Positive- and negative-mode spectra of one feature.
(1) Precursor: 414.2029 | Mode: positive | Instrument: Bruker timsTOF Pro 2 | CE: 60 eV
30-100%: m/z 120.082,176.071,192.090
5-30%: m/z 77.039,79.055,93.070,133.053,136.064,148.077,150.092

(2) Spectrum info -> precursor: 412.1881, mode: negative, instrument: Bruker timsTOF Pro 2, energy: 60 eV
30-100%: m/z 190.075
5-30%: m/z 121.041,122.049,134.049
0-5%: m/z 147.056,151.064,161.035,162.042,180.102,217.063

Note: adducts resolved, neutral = 413.1956 from 414.2029 as [M+H]+, 413.1954 from 412.1881 as [M-H]-.
1. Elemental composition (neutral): C22H27N3O5
2. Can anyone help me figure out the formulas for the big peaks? from the [M+H]+ precursor, 192.090 C10H12N2O2+; 176.071 C10H10NO2+; 148.077 C9H10NO+; 136.064 C7H8N2O+; 120.082 C8H10N+
3. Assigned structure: CCCc1c(C(=O)Nc2ccc(OC)c(N3CCCC3=O)c2)[nH]c(C)c1C(=O)OC
